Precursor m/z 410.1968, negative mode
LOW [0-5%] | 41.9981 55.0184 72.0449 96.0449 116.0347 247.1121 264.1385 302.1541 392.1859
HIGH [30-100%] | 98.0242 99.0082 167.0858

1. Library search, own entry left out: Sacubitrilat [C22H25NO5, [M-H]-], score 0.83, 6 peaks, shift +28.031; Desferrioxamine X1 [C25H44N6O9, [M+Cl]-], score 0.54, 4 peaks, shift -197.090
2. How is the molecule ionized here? [M-H]-
3. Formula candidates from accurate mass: C12H29F4N7O2S (+0.3 ppm), C22H31F2NO2S (-0.7 ppm), C24H29NO5 (-1.2 ppm), C13H31ClN9O2P (+3.4 ppm), C17H34FN3O3S2 (+3.7 ppm); 38 CHNOPSFCl formulas within 5 ppm
4. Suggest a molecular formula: C24H29NO5
5. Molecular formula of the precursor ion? C24H28NO5-
6. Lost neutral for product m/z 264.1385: C6H10O4
7. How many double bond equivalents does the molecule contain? 11
8. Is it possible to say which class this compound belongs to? Benzene and substituted derivatives / Biphenyls and derivatives
9. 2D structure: CCOC(=O)C(C)CC(Cc1ccc(-c2ccccc2)cc1)NC(=O)CCC(=O)O
10. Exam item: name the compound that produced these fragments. Sacubitril
11. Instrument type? Orbitrap ID-X
12. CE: NCE 30
